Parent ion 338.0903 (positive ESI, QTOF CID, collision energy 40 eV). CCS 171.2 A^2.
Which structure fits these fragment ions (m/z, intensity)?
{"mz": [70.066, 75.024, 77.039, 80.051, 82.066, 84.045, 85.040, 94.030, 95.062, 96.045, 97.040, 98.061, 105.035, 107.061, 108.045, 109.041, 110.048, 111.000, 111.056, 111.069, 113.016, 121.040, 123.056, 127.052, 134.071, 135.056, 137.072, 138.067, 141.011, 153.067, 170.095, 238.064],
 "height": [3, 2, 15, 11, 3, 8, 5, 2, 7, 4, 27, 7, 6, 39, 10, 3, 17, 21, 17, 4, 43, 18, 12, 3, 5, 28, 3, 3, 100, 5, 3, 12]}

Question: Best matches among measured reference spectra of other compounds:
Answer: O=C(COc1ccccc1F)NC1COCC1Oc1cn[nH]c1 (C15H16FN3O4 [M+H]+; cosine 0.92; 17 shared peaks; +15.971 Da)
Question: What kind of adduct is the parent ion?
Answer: [M+H]+
Question: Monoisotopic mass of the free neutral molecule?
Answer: 337.0829
Question: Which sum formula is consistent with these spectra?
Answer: C15H16ClN3O4
Question: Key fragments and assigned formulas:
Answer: 141.011 C7H6ClO+; 113.016 C6H6Cl+; 107.061 C6H7N2+
Question: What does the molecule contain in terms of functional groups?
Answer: amide, benzene ring, pyrazole, aryl chloride
Question: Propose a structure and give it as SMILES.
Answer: O=C(COc1ccccc1Cl)NC1COCC1Oc1cn[nH]c1
